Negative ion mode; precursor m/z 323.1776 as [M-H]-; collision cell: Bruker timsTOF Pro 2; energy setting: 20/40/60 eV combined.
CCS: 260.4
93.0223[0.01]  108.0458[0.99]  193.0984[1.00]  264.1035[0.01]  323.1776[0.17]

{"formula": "C20H24N2O2", "fragments": "193.0984 C10H13N2O2-; 108.0458 C6H6NO-", "groups": "amide; benzene ring; pyridine", "smiles": "CCCN(C(=O)c1cc(C)cc(O)n1)C1CCc2ccccc2C1"}
